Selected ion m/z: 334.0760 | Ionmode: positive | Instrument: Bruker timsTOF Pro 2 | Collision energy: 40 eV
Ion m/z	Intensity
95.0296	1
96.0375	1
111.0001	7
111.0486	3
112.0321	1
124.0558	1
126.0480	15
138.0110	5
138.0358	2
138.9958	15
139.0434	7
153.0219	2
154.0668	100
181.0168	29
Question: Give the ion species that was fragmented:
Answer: [M+H]+
Question: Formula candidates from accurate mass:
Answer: C16H13ClFN3O2 (+2.1 ppm), C15H18Cl2FNO2 (-3.4 ppm), C12H11F4N5S (+4.8 ppm), C13H17ClFN3O2S (-8.0 ppm), C8H14F3N5O4S (-9.4 ppm); 76 CHNOPSFCl formulas within 10 ppm
Question: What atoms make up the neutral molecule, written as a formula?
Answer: C16H13ClFN3O2
Question: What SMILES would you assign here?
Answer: COc1cc(F)cc(NCc2nnc(-c3ccc(Cl)cc3)o2)c1
Question: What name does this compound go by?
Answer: N-{[5-(4-chlorophenyl)-1,3,4-oxadiazol-2-yl]methyl}-3-fluoro-5-methoxyaniline
